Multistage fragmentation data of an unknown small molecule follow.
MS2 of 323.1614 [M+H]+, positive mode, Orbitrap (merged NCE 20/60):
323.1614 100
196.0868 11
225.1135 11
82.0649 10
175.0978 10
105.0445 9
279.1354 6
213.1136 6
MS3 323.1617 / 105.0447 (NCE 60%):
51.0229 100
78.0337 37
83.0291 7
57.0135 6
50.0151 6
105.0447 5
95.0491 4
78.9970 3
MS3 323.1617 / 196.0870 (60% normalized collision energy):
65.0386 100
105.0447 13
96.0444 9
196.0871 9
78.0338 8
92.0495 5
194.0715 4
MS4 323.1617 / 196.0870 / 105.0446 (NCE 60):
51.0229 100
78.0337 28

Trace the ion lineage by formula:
C17H19N6O+, minus C5H9N3O gives C12H10N3+
Q: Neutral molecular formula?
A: C17H18N6O
Q: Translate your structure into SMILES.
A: OCCn1cc(Nc2nc(-c3cccnc3)nc3c2CCC3)cn1
